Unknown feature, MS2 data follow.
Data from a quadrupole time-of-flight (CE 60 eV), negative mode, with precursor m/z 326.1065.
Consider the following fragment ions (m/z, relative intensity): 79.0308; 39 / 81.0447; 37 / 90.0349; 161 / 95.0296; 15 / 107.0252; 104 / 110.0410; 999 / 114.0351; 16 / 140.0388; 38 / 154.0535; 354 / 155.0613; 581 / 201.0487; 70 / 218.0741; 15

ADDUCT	[M-H]-
NEUTRAL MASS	327.1132
PRECURSOR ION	C16H13FN5O2-
FRAGMENTS	201.0487 C11H6FN2O-; 155.0613 C10H7N2-; 107.0252 C5H3N2O-
FORMULA	C16H14FN5O2
RDBE	12
GROUPS	amide, benzene ring, pyrazole, aryl fluoride
SMILES	Cc1c(C(=O)Nc2c[nH]c(C(N)=O)c2)cnn1-c1ccccc1F
